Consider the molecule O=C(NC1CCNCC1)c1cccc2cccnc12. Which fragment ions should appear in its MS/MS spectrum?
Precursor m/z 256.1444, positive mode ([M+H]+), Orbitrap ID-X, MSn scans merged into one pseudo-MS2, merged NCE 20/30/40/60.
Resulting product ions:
#m/z,RelativeIntensity,label
75.023,0.29,
84.081,0.35,C5H10N+
128.049,0.77,C9H6N+
146.060,0.25,
156.044,1.00,C10H6NO+
173.071,0.24,C10H9N2O+
256.145,0.87,C15H18N3O+
